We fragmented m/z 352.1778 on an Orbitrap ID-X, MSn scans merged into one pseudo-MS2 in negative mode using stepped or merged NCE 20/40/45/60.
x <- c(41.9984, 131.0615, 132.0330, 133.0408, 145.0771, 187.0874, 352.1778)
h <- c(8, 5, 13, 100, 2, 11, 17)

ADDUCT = [M-H]-
NEUTRAL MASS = 353.1852
CANDIDATE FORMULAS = C15H28FNO7 (+0.3 ppm), C19H23N5O2 (-0.3 ppm), C10H25FN9O2P (-0.6 ppm), C14H24ClN9 (+2.1 ppm), C16H24FN5O3 (-3.5 ppm); 17 CHNOPSFCl formulas within 5 ppm
FORMULA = C19H23N5O2
PRECURSOR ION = C19H22N5O2-
FRAGMENTS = 187.0874 C11H11N2O-; 133.0408 C7H5N2O-; 132.0330 C7H4N2O-; 131.0615 C8H7N2-; 41.9984 CNO-
RDBE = 11
SMILES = CCn1nc(C)cc1C(=O)N1CCC(n2c(=O)[nH]c3ccccc32)CC1
